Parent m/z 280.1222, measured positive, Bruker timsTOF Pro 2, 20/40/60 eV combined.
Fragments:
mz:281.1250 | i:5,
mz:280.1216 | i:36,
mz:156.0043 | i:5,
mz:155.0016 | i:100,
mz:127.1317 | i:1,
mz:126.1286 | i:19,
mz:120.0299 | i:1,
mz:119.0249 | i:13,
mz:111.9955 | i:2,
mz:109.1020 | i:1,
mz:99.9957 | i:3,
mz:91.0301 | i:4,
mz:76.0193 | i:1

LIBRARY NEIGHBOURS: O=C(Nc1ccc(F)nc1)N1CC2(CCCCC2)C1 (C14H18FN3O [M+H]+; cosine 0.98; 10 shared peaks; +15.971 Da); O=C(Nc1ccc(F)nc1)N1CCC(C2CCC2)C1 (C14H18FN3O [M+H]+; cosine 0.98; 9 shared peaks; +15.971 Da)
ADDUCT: [M+H]+
CANDIDATE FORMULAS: C12H23ClNO2P (-2.0 ppm), C14H18ClN3O (+3.9 ppm), C9H15F6N3 (-7.5 ppm); 21 CHNOPSFCl formulas within 10 ppm
FORMULA: C14H18ClN3O
GROUPS: urea, pyridine, pyrrolidine, aryl chloride
SMILES: O=C(Nc1cncc(Cl)c1)N1CCC2(CCCC2)C1
NAME: N-(5-chloropyridin-3-yl)-2-azaspiro[4.4]nonane-2-carboxamide
